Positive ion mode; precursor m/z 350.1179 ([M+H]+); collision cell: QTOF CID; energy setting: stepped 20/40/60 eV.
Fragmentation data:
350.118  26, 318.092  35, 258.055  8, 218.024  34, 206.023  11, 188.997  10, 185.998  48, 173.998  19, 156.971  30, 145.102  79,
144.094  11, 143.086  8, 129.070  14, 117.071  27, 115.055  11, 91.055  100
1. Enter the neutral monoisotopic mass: 349.1096
2. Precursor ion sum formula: C16H20N3O4S+
3. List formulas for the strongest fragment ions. 185.998 C5H4N3O3S+, 145.102 C11H13+, 91.055 C7H7+
4. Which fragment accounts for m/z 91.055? C7H7+
5. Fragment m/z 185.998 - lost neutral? C11H16O
6. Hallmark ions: 91.055 = benzyl/tropylium
7. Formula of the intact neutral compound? C16H19N3O4S
8. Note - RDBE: 9
9. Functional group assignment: ester; methoxy; sulfonamide; benzene ring; piperidine; pyrazole
10. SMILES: C1CCN(S(=O)(=O)c2cc(C(=O)OC)n[nH]2)CC1c1ccccc1
